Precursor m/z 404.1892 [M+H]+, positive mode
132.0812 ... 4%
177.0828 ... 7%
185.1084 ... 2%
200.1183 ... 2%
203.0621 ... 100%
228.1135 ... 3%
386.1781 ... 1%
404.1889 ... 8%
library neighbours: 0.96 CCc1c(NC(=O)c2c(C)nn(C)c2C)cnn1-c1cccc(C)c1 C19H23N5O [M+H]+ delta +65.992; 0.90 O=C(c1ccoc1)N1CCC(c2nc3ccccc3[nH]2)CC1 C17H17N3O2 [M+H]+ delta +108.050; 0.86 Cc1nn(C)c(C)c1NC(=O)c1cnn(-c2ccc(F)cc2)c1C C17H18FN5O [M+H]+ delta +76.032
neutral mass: 403.1808
formula: C23H22FN5O
smiles: Cc1ccc(-n2nc(C)c(NC(=O)c3cnn(-c4ccccc4F)c3C)c2C)cc1
name: N-[3,5-dimethyl-1-(4-methylphenyl)-1H-pyrazol-4-yl]-1-(2-fluorophenyl)-5-methyl-1H-pyrazole-4-carboxamide
instrument: Bruker timsTOF Pro 2
collision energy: 40 eV
ccs: 210.5
